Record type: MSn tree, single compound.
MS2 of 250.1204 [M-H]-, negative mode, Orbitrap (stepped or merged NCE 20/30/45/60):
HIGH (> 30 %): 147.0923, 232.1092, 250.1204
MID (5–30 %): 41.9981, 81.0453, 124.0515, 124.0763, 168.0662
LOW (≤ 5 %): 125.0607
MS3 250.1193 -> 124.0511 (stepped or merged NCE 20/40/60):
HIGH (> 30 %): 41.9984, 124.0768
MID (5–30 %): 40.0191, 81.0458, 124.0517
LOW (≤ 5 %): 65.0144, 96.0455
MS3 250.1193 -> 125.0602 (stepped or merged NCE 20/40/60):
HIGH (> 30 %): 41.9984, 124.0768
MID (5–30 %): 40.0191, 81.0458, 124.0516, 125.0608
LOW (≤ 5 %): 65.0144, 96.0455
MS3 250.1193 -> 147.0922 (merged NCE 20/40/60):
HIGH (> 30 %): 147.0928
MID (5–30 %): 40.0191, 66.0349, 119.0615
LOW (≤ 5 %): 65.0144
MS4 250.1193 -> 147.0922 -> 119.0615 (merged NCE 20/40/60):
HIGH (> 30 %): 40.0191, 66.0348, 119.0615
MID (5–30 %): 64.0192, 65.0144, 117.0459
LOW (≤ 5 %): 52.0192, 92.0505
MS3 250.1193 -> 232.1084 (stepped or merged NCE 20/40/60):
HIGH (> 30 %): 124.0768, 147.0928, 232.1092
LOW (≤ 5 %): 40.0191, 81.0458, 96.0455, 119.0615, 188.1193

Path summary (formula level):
C12H16N3O3- -(C7H10O2)-> C5H6N3O-
C12H16N3O3- -(C5H7N3O)-> C7H9O2-
C12H16N3O3- -(H2O)-> C12H14N3O2-
formula: C12H17N3O3
smiles: Cc1cc(C(=O)NC2CCC(C(=O)O)CC2)n[nH]1
